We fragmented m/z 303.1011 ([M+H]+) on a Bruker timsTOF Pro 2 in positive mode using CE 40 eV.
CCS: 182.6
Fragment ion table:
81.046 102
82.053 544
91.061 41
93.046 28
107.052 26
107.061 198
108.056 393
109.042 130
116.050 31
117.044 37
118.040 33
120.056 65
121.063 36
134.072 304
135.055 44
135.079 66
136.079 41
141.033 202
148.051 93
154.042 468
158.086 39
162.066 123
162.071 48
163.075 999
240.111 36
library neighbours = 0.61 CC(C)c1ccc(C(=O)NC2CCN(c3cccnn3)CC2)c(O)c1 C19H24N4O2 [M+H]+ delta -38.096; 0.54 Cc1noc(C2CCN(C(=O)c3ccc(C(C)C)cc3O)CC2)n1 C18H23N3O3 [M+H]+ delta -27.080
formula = C15H15ClN4O
fragments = 162.066 C8H8N3O+, 154.042 C8H9ClN+, 148.051 C7H6N3O+, 134.072 C7H8N3+, 120.056 C6H6N3+, 108.056 C5H6N3+, 82.053 C4H6N2+, 81.046 C4H5N2+
name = 2-chloro-5-methyl-N-{[3-(1-methyl-1H-pyrazol-4-yl)-1,2-oxazol-5-yl]methyl}aniline
smiles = Cc1ccc(Cl)c(NCc2cc(-c3cnn(C)c3)no2)c1
